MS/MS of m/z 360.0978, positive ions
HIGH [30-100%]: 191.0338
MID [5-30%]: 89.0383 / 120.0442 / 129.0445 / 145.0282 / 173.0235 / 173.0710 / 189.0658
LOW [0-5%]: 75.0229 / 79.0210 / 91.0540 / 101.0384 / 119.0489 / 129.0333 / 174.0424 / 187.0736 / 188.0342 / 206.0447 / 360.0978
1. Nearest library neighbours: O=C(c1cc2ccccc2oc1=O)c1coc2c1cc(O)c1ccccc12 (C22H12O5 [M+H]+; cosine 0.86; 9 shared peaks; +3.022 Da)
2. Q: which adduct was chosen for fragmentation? [M+H]+
3. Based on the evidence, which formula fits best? C20H13N3O4
4. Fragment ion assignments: 145.0282 C9H5O2+; 120.0442 C7H6NO+; 119.0489 C8H7O+
5. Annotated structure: c1(-c2cc3ccccc3oc2=O)nc(-c2ccc3oc(CC)nc3c2)no1
6. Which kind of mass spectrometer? Orbitrap ID-X
7. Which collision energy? 60% (normalized)
